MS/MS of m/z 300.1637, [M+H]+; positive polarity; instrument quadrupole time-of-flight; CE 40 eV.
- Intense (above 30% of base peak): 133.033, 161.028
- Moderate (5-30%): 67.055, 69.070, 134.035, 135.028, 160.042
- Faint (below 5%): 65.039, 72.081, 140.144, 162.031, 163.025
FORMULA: C15H25NO3S
NAME: N-(cyclobutylmethyl)-N-(cyclopropylmethyl)-1,1-dioxo-1lambda6-thiane-4-carboxamide
SMILES: O=C(C1CCS(=O)(=O)CC1)N(CC1CCC1)CC1CC1
